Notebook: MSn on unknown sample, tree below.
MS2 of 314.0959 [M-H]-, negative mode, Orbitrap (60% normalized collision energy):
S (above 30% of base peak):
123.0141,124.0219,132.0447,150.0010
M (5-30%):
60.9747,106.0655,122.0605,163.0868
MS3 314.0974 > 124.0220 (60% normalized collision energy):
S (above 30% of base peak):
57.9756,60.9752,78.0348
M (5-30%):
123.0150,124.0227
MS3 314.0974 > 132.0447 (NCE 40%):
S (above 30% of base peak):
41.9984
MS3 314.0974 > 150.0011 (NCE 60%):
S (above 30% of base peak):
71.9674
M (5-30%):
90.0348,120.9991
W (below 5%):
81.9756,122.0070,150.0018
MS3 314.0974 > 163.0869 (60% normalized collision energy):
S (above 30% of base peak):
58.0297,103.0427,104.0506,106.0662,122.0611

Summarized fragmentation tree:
C16H16N3O2S- -(C10H10N2O2)-> C6H6NS-
C16H16N3O2S- -(C8H10N2OS)-> C8H6NO-
C16H16N3O2S- -(C9H12N2O)-> C7H4NOS-
C16H16N3O2S- -(C7H5NOS)-> C9H11N2O-
1. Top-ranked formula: C16H17N3O2S
2. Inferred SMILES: CNC(=O)Cc1ccc(NC(=O)c2cccnc2SC)cc1
